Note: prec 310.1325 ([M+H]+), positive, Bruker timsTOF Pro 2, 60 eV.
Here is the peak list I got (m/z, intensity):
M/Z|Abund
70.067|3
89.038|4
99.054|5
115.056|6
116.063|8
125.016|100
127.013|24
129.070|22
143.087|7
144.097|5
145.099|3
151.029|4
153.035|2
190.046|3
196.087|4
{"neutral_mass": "309.1244", "precursor_ion": "C15H21ClN3O2+", "fragments": "143.087 C11H11+; 129.070 C10H9+; 125.016 C7H6Cl+; 116.063 C9H8+; 115.056 C9H7+; 70.067 C4H8N+", "diagnostic_ions": "125.016 = chlorobenzyl, 70.067 = pyrrolinium (proline/pyrrolidine immonium)", "formula": "C15H20ClN3O2", "rdbe": "7", "groups": "amide; urea; benzene ring; pyrrolidine; aryl chloride", "smiles": "CN(CC(=O)N1CCCC1Cc1ccccc1Cl)C(N)=O"}
